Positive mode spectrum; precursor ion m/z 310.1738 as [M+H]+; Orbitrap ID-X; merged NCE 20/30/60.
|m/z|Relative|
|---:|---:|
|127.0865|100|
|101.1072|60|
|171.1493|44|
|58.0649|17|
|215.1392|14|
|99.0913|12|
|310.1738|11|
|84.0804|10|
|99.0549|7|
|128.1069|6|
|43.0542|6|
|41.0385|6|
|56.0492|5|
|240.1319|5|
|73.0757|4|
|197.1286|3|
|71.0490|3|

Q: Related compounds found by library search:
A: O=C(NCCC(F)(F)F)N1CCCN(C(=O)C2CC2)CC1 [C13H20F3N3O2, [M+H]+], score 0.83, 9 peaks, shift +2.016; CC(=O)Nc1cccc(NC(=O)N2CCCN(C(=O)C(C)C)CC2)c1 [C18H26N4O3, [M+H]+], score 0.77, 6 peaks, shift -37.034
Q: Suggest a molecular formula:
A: C13H22F3N3O2
Q: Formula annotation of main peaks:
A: 171.1493 C9H19N2O+, 127.0865 C6H11N2O+, 101.1072 C5H13N2+, 99.0913 C5H11N2+, 58.0649 C3H8N+
Q: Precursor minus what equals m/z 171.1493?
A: C4H4F3NO
Q: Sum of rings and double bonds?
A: 3
Q: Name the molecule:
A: 4-(2-methylpropanoyl)-N-(1,1,1-trifluoropropan-2-yl)-1,4-diazepane-1-carboxamide
Q: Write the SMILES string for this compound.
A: CC(C)C(=O)N1CCCN(C(=O)NC(C)C(F)(F)F)CC1
